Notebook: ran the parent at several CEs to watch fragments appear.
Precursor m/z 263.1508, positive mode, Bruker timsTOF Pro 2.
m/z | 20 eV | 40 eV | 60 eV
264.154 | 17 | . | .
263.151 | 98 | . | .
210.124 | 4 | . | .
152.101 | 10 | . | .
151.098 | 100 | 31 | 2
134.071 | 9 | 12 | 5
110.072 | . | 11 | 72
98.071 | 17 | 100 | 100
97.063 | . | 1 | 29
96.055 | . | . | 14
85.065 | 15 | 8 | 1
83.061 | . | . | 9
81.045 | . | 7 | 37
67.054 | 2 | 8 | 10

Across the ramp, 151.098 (C7H11N4+) is the base peak at the low end and 98.071 (C4H8N3+) at the high end.
{"adduct": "[M+H]+", "fragments": "151.098 C7H11N4+; 134.071 C7H8N3+; 110.072 C5H8N3+; 98.071 C4H8N3+; 97.063 C6H9O+; 96.055 C4H6N3+; 85.065 C5H9O+; 81.045 C4H5N2+", "formula": "C13H18N4O2", "smiles": "O=C(Nc1cc(C)nn1CCC#N)C1CCOCC1"}
